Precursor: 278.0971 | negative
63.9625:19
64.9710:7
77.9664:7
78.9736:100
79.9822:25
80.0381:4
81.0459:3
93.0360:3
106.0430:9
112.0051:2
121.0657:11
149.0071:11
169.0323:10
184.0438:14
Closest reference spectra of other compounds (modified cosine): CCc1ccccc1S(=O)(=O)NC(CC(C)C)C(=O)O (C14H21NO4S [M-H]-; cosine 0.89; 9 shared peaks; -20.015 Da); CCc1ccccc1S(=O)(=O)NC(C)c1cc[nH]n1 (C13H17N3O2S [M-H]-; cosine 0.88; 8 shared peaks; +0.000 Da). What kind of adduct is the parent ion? [M-H]-. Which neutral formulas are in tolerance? C13H17N3O2S (+0.8 ppm), C13H14F5N (-0.9 ppm), C11H19FNO4P (+2.9 ppm), C11H22NO3PS (-5.1 ppm), C9H17N3O7 (-8.1 ppm); 24 CHNOPSFCl formulas within 10 ppm. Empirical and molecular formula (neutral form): C13H17N3O2S. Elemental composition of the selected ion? C13H16N3O2S-. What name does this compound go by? 2-ethyl-N-[2-(1H-pyrazol-4-yl)ethyl]benzene-1-sulfonamide. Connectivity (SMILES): CCc1ccccc1S(=O)(=O)NCCc1cn[nH]c1. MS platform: Bruker timsTOF Pro 2. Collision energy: 60 eV. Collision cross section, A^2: 164.1.
